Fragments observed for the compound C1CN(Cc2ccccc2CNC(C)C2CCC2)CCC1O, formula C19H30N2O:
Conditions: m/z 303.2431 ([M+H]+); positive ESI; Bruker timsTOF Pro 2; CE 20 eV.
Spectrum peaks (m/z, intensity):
mz,INTENSITY,ion
120.0811,0.05,C8H10N+
202.1597,0.18,C14H20N+
204.1391,1.00,C13H18NO+
303.2439,0.62,C19H31N2O+
